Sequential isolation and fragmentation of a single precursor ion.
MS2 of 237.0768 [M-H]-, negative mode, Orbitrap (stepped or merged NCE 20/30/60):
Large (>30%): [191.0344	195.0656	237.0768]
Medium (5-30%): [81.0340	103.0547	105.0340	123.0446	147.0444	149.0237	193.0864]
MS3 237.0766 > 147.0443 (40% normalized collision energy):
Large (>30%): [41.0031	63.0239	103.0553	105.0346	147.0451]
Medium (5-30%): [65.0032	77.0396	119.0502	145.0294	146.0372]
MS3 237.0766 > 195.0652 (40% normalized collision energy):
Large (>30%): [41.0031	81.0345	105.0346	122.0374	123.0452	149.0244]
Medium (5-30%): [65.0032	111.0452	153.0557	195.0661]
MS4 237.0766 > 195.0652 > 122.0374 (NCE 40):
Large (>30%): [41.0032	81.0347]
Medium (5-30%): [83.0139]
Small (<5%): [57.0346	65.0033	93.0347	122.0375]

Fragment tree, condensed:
C12H13O5- -(C3H6O3)-> C9H7O2-
C12H13O5- -(C2H2O)-> C10H11O4- -(C3H5O2)-> C7H6O2-
1. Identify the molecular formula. C12H14O5
2. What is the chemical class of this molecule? Organic oxygen compounds / Organooxygen compounds
3. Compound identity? Curvulin
4. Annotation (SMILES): CCOC(=O)Cc1cc(O)cc(O)c1C(C)=O
